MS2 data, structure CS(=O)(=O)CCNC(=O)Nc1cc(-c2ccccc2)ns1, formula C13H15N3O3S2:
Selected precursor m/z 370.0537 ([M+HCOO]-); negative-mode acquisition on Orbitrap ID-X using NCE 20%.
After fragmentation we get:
<mz_values>41.9979 78.9851 175.0323 218.0379 244.0536 324.0466</mz_values>
<intensity_values>32.2 7.4 77.6 11.2 5.5 100.0</intensity_values>
<annotation>"CNO-" "" "" "" "" ""</annotation>
